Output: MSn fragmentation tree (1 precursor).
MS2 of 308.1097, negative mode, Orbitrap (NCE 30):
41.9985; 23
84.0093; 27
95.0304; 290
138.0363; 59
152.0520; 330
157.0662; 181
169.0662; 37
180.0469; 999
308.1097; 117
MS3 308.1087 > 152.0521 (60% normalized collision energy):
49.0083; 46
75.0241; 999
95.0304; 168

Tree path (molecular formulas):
C19H15FNO2- -(C11H8O)-> C8H7FNO-
adduct	[M-H]-
formula	C19H16FNO2
smiles	O=C(NCC(O)c1cccc2ccccc12)c1cccc(F)c1
